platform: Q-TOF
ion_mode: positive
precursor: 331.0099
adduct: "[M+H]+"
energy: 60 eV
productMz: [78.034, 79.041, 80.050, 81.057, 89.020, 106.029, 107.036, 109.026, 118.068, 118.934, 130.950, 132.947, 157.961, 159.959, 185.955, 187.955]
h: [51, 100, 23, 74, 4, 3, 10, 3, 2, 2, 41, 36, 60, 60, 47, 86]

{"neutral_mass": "330.0038", "precursor_ion": "C12H16BrN2O2S+", "fragments": "81.057 C5H7N+, 79.041 C5H5N+, 78.034 C5H4N+", "formula": "C12H15BrN2O2S", "rdbe": "6", "groups": "nitrile, sulfonamide, benzene ring, aryl bromide", "smiles": "c1(C)cc(Br)cc(S(=O)(=O)N(C)C(C)CC#N)c1"}
